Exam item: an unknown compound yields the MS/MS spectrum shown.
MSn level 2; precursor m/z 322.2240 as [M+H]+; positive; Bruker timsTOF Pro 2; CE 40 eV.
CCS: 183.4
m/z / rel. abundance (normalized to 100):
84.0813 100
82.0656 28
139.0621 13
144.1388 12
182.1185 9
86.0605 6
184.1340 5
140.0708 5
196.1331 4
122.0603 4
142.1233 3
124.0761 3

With [M+H]+ as the ion type, we get M = 322.2240 - 1.0073 = 321.2167.
Mass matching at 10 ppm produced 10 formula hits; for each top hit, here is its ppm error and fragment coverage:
C16H27N5O2 +0.8 ppm, 100%
C13H28FN5O3 -2.8 ppm, 92%
C11H28ClN9 +3.4 ppm, 96%
C14H32N3O3P -4.4 ppm, 87%
Best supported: C16H27N5O2, mass error +0.8 ppm, RDBE 6.
Main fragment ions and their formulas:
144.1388 C8H18NO+, loss of C8H10N4O
140.0708 C7H10NO2+, loss of C9H18N4
139.0621 C5H7N4O+, loss of C11H21NO
122.0603 C7H8NO+, loss of C9H20N4O
86.0605 C4H8NO+, loss of C12H20N4O
84.0813 C5H10N+, loss of C11H18N4O2; tetrahydropyridinium (piperidine type)
82.0656 C5H8N+, loss of C11H20N4O2
For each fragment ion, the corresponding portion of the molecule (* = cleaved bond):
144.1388 *N1CCOCC1CC(C)C
86.0605 *C1COCCN1*
84.0813 *C1CCNCC1
82.0656 *C1CCNCC1
Structure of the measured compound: 3-(2-methylpropyl)-4-[1-(piperidin-4-yl)-1H-1,2,3-triazole-4-carbonyl]morpholine, C16H27N5O2, N1CCC(n2cc(C(=O)N3CCOCC3CC(C)C)nn2)CC1.
Stereochemistry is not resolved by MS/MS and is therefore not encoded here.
